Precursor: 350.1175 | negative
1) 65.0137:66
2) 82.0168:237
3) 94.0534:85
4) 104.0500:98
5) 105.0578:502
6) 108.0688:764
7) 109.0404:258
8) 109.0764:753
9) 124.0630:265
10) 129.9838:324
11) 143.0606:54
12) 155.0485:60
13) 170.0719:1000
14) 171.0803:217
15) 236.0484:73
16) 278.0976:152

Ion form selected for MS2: [M-H]-. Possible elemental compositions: C16H21N3O4S (-1.4 ppm), C12H24ClF2NO6 (-3.5 ppm), C20H13N7 (+4.4 ppm), C16H18FN3O5 (+4.9 ppm); 73 CHNOPSFCl formulas within 10 ppm. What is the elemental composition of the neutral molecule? C16H21N3O4S. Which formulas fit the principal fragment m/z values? 278.0976 C13H16N3O2S-; 129.9838 C3H2N2O2S-; 109.0764 C6H9N2-. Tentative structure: Cc1ccc(N(CCC(=O)O)S(=O)(=O)c2cn(C(C)C)cn2)cc1. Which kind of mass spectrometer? Bruker timsTOF Pro 2. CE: 60 eV. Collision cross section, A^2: 201.3.
